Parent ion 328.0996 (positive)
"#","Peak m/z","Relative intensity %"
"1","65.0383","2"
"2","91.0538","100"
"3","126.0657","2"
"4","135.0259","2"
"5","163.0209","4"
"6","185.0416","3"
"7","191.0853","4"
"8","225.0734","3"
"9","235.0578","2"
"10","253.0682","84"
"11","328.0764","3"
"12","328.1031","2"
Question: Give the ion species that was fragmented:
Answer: [M+H]+
Question: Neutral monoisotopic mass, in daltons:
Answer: 327.0929
Question: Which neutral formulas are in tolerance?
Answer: C12H18N5O2PS (+1.3 ppm), C18H17NO3S (-1.8 ppm), C10H19ClFN5O2S (-2.7 ppm); 33 CHNOPSFCl formulas within 5 ppm
Question: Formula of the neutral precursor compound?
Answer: C18H17NO3S
Question: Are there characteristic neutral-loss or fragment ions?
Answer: 91.0538 = benzyl/tropylium
Question: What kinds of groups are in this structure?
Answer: amide; benzene ring; furan; thiophene
Question: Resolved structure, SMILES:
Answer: O=C(COCc1ccccc1)NCc1cc(-c2ccoc2)cs1
Question: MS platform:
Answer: Orbitrap ID-X
Question: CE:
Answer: merged NCE 15/20/60
